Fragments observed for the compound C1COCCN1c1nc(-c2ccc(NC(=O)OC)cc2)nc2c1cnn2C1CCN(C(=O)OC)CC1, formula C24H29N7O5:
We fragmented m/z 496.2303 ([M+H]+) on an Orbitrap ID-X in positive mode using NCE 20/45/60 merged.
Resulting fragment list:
(67.0539, 5), (70.0648, 48), (82.0648, 11), (88.0390, 4), (96.0804, 4), (98.0961, 4), (110.0597, 6), (142.0861, 44), (211.0612, 5), (279.0993, 7), (323.1255, 100), (355.1516, 38), (367.1516, 4), (432.1786, 10), (464.2047, 15), (496.2302, 46)
